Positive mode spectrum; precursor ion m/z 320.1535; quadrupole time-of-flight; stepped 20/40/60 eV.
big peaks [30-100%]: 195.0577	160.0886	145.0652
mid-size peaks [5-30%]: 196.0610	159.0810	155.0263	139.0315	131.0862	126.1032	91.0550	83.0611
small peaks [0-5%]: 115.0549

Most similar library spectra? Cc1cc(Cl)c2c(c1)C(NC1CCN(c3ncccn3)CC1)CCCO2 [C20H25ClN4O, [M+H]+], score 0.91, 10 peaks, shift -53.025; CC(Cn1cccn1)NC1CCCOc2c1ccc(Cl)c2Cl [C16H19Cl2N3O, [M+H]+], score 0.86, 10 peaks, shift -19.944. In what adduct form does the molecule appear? [M+H]+. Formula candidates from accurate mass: C14H25NO5S (+2.8 ppm), C17H22ClN3O (+3.4 ppm), C12H22FN5O2S (-5.0 ppm), C13H26N3O2PS (-6.6 ppm), C18H17N5O (+9.1 ppm); 33 CHNOPSFCl formulas within 10 ppm. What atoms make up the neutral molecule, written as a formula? C17H22ClN3O. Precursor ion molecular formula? C17H23ClN3O+. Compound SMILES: Cc1cc(Cl)c2c(c1)C(NCCn1cc(C)cn1)CCCO2.
